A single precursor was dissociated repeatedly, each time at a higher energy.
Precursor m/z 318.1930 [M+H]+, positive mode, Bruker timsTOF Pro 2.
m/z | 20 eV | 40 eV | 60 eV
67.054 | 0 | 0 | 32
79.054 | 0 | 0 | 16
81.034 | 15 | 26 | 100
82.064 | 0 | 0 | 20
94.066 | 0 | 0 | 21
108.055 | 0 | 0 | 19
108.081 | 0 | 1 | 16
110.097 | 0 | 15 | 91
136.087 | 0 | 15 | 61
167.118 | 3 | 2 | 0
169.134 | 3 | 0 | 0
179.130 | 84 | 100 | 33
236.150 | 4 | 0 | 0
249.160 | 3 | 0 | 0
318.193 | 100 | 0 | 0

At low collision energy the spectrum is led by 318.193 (C16H24N5O2+); at high energy, 81.034 (C5H5O+) takes over.
Which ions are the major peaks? 179.130 C9H15N4+; 136.087 C7H10N3+; 110.097 C7H12N+; 108.081 C7H10N+; 108.055 C5H6N3+; 94.066 C6H8N+; 82.064 C5H8N+; 81.034 C5H5O+
Molecular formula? C16H23N5O2
Structure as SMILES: CN(Cc1ccco1)C(=O)CN1CCCC(Cn2cncn2)C1
Any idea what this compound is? N-[(furan-2-yl)methyl]-N-methyl-2-{3-[(1H-1,2,4-triazol-1-yl)methyl]piperidin-1-yl}acetamide
